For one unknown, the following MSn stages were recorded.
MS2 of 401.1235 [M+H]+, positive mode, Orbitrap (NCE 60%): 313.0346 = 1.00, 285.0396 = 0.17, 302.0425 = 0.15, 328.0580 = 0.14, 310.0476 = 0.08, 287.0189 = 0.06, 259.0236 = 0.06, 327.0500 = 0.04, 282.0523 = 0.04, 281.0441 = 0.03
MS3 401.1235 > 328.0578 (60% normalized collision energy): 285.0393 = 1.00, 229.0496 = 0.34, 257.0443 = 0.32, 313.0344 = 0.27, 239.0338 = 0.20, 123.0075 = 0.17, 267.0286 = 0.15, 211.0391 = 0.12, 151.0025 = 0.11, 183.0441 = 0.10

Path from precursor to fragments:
C21H21O8+ -(C4H9O)-> C17H12O7+
What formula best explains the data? C21H20O8. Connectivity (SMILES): COc1c2c(c(O)c3c(=O)c4c(OC)c(O)ccc4oc13)C1CCCC(C)(O2)O1.
